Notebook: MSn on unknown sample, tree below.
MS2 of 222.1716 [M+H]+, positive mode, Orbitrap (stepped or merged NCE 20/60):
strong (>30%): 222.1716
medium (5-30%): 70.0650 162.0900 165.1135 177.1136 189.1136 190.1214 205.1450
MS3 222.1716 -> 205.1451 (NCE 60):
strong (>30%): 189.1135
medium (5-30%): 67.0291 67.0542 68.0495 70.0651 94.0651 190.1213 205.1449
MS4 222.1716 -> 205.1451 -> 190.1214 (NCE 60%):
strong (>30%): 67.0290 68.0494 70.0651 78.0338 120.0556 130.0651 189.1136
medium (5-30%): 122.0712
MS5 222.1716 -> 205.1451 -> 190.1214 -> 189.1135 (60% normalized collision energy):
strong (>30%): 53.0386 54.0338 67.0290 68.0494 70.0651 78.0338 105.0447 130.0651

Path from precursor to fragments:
C11H20N5+ -(H3N)-> C11H17N4+ -(CH3)-> C10H14N4+ -(H)-> C10H13N4+
{"formula": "C11H19N5", "class": "Organic nitrogen compounds > Organonitrogen compounds > Amines", "smiles": "CC(C)c1cc(N2CCC(N)C2)nc(N)n1"}
